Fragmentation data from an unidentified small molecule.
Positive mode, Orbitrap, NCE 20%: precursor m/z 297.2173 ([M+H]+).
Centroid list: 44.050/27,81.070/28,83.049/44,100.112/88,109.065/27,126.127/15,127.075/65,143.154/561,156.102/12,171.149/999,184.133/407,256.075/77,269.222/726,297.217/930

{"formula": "C16H28N2O3", "smiles": "CC(C)CC1C(=O)NCCCN1C(=O)CCC1CCOC1"}
